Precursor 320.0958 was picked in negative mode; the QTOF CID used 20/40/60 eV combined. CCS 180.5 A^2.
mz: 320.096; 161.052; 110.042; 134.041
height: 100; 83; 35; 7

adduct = [M-H]-
formula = C17H12FN5O
fragments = 161.052 C9H6FN2-
smiles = O=C(Nc1ccc2nccn2c1)c1ccn(-c2ccc(F)cc2)n1
